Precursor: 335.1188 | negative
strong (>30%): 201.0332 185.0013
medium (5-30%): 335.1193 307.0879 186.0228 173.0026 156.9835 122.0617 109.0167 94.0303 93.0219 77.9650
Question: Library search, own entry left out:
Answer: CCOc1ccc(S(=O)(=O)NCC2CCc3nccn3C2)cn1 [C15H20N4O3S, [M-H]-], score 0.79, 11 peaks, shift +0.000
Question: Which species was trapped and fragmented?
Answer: [M-H]-
Question: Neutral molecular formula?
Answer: C15H20N4O3S
Question: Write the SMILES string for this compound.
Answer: CCOc1ccc(S(=O)(=O)NCC2CCn3ccnc3C2)cn1
Question: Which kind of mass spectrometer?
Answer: Bruker timsTOF Pro 2
Question: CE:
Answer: 40 eV
Question: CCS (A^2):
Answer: 192.6
